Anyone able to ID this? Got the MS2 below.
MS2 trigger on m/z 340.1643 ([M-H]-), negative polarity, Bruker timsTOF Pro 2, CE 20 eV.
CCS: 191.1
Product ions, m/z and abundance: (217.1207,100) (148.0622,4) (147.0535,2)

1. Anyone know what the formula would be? C15H19N9O
2. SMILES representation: Cc1nc2cncc(N3CCN(C(=O)Nc4cnn(C)c4)CC3)n2n1
